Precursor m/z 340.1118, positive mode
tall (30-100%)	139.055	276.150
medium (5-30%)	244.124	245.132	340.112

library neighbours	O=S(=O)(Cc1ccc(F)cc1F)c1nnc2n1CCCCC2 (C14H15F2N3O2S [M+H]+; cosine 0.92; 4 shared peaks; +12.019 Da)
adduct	[M+H]+
formula	C15H18FN3O3S
smiles	COc1ccc(CS(=O)(=O)c2nnc3n2CCCCC3)cc1F
instrument	Orbitrap ID-X
collision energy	15% (normalized)
